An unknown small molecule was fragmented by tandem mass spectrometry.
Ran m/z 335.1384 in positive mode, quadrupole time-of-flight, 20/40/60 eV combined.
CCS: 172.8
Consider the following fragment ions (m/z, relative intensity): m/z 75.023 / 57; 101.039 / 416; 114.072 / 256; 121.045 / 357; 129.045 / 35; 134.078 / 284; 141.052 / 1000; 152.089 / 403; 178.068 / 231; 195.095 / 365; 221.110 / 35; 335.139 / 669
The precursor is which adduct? [M+H]+
Give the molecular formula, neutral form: C15H18F4N2O2
What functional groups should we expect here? alcohol; urea; benzene ring; piperidine; aryl fluoride
Putative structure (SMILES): CC(NC(=O)N1CCC(O)(C(F)F)CC1)c1ccc(F)cc1F
Name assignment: 4-(difluoromethyl)-N-[(1S)-1-(2,4-difluorophenyl)ethyl]-4-hydroxypiperidine-1-carboxamide
